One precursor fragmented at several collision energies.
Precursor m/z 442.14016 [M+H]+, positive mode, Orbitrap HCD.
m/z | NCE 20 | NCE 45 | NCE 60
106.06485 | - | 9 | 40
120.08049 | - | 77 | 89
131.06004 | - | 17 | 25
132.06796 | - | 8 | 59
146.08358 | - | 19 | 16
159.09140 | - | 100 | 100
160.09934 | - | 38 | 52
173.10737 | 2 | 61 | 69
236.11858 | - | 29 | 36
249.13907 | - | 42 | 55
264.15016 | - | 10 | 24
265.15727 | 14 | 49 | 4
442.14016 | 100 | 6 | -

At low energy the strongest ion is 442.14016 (C23H22F2N3O2S+), but at high energy 159.09140 (C10H11N2+) outgrows it.
fragments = 249.13907 C17H17N2+; 236.11858 C15H14N3+; 173.10737 C11H13N2+; 160.09934 C10H12N2+; 159.09140 C10H11N2+; 146.08358 C9H10N2+; 132.06796 C8H8N2+; 131.06004 C8H7N2+
formula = C23H21F2N3O2S
smiles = CCn1c(CCc2ccccc2NS(=O)(=O)c2cc(F)ccc2F)nc2ccccc21
name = N-{2-[2-(1-ETHYL-1H-1,3-BENZODIAZOL-2-YL)ETHYL]PHENYL}-2,5-DIFLUOROBENZENE-1-SULFONAMIDE
